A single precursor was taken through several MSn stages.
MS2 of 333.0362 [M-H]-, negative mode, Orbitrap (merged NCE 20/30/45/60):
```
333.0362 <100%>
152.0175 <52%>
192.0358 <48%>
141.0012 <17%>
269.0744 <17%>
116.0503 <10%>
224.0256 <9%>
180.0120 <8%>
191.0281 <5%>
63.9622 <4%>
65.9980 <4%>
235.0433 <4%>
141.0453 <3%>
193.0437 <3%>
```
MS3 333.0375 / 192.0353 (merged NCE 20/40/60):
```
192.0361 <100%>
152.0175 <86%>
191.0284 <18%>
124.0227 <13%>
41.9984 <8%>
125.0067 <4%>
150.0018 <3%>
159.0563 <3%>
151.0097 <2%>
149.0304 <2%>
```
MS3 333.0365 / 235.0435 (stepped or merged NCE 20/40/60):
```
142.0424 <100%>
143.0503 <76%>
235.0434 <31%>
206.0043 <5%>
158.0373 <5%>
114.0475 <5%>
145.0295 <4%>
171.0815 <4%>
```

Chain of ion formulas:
C15H13N2O3S2-, minus C6H5O2S gives C9H8N2OS-
Formula	C15H14N2O3S2
Smiles	Cc1sc2nc(CS(=O)(=O)c3ccccc3)[nH]c(=O)c2c1C
Name	5,6-dimethyl-2-[(phenylsulfonyl)methyl]thieno[2,3-d]pyrimidin-4(3H)-one
